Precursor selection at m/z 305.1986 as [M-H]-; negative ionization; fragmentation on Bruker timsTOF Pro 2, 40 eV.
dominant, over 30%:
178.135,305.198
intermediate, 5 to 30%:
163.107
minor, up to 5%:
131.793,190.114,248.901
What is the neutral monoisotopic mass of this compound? 306.2056. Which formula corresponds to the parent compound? C16H26N4O2. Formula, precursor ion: C16H25N4O2-. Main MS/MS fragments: 178.135 C10H16N3-. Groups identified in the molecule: amide, secondary amine, morpholine, pyrazole. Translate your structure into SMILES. CC1OCCNC1C(=O)Nc1cc(C2CCCCC2)nn1C.
